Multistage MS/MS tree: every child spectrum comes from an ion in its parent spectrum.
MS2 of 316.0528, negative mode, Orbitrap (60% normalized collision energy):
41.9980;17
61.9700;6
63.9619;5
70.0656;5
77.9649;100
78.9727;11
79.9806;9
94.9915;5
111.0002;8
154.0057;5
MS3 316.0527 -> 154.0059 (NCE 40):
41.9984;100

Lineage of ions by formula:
C12H15ClN3O3S- -(C5H10N2O2S)-> C7H5ClNO-
adduct	[M-H]-
formula	C12H16ClN3O3S
smiles	NS(=O)(=O)N1CCCN(C(=O)c2ccc(Cl)cc2)CC1
